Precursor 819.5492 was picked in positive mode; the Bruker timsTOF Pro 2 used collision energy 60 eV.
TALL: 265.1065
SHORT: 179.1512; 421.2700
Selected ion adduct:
[2M+Na]+
Give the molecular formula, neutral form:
C22H34N6O
Annotated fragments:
265.1065 C13H14N4NaO+, 179.1512 C9H20N2Na+
Annotated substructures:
tertiary amine; urea; pyridine; pyrazole
Structure, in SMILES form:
CN(C)CCN(C(=O)Nc1cc(C(C)(C)C)nn1-c1ccccn1)C1CCCC1
